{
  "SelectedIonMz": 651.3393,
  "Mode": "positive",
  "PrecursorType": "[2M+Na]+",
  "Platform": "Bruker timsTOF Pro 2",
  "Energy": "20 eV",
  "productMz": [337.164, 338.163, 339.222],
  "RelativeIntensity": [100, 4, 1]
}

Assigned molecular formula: C17H22N4O2
